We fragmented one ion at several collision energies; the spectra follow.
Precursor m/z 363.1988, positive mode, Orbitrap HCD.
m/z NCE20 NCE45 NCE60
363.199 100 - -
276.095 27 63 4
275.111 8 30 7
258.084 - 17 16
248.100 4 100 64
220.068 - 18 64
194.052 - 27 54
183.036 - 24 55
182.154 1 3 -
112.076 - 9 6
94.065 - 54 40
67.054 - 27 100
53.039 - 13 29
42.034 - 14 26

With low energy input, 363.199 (C19H25F2N4O+) is the prominent product ion; with high energy input, 67.054 (C5H7+) is.
Adduct	[M+H]+
Fragments	276.095 C14H12F2N3O+; 275.111 C14H13F2N4+; 258.084 C14H10F2N3+; 248.100 C13H12F2N3+; 220.068 C11H8F2N3+; 194.052 C9H6F2N3+; 94.065 C6H8N+; 67.054 C5H7+
Formula	C19H24F2N4O
Smiles	CCCC(C)NC(=O)C1CCCN(c2cnc3cc(F)c(F)cc3n2)C1
